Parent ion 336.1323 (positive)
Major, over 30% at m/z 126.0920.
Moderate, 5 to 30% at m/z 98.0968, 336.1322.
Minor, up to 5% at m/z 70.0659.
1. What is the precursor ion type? [M+Na]+
2. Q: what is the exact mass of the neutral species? 313.1426
3. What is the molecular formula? C17H19N3O3
4. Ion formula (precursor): C17H19N3NaO3+
5. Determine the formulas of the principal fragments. 126.0920 C7H12NO+, 98.0968 C6H12N+
6. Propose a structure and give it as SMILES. c1ccccc1-c1n[nH]cc1C(=O)OCCN1CCCCC1=O
7. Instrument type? Bruker timsTOF Pro 2
8. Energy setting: stepped 20/40/60 eV
9. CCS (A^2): 176.1
